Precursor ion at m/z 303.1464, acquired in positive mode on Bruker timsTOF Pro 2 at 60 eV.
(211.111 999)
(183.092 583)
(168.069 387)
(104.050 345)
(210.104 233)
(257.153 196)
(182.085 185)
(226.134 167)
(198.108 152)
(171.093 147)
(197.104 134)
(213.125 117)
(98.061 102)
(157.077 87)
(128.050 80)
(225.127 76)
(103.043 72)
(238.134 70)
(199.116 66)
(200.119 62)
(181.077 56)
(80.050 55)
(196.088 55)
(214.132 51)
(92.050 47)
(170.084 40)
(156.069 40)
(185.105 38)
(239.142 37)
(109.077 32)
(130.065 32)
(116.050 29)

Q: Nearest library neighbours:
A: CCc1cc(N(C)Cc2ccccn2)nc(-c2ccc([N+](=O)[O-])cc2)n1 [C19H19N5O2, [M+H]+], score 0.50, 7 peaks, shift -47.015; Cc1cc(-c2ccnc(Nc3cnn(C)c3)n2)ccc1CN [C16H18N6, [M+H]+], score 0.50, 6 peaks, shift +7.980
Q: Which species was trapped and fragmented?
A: [M+H]+
Q: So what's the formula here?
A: C15H18N4O3
Q: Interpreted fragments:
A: 257.153 C15H19N3O+, 238.134 C15H16N3+, 226.134 C14H16N3+, 210.104 C13H12N3+, 200.119 C12H14N3+, 183.092 C12H11N2+, 182.085 C12H10N2+, 181.077 C12H9N2+
Q: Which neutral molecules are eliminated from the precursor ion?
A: NO2 (a nitro radical) to 257.153
Q: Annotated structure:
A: CCc1cc(N(C)CCO)nc(-c2ccc([N+](=O)[O-])cc2)n1
